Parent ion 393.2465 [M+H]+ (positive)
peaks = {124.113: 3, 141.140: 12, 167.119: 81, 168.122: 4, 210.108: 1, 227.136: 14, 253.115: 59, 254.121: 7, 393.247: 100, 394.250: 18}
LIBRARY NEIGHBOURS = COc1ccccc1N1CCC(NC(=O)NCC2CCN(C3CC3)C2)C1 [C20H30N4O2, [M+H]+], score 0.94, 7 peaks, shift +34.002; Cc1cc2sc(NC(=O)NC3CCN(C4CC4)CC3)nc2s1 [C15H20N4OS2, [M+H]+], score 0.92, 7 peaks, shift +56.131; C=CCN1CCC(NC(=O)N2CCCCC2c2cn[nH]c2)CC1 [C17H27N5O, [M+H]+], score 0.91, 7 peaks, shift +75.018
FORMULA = C21H30F2N4O
FRAGMENTS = 253.115 C13H15F2N2O+; 227.136 C12H17F2N2+; 167.119 C9H15N2O+; 141.140 C8H17N2+; 124.113 C8H14N+
SMILES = O=C(NC1CCN(Cc2ccc(F)c(F)c2)CC1)NC1CCN(C2CC2)CC1
INSTRUMENT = Bruker timsTOF Pro 2
COLLISION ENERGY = 20 eV
CCS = 204.6
